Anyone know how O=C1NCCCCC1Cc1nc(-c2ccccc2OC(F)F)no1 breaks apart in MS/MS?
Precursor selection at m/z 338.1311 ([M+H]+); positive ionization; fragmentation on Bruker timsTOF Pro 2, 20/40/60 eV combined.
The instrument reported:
154.087(1.000)
270.124(0.611)
318.125(0.463)
173.035(0.423)
126.092(0.320)
338.131(0.270)
298.119(0.212)
147.056(0.171)
